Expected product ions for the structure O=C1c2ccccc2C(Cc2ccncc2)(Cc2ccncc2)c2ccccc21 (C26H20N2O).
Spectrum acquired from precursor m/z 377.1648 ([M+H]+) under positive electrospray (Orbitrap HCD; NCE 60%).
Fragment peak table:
m/z  Int.  annotation
79.0415  15  C5H5N+
93.0571  100  C6H7N+
207.0809  3  C15H11O+
284.1081  3  C20H14NO+
